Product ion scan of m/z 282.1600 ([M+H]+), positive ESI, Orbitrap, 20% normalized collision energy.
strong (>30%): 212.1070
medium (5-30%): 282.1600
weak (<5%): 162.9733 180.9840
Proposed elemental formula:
C17H19N3O
Precursor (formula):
C17H20N3O+
Give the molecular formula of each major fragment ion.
212.1070 C14H14NO+
In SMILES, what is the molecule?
Cc1ccc(N(CC2=NCCN2)c2cccc(O)c2)cc1
Annotated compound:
phentolamine
